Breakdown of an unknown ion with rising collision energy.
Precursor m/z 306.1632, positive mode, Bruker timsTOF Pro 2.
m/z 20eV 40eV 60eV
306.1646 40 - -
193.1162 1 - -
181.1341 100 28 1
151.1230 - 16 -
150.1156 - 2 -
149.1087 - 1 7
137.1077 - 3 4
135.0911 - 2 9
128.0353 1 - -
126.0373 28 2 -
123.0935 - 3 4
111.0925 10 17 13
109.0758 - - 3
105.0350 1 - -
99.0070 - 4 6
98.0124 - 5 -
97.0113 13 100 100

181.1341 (C10H17N2O+) rules the low-energy spectrum, and 97.0113 (C5H5S+) rules the high-energy one.
Which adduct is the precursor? [M+H]+. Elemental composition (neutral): C16H23N3OS. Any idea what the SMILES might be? Cc1nn(C)c(C)c1C1OCCC1CNCc1ccsc1.
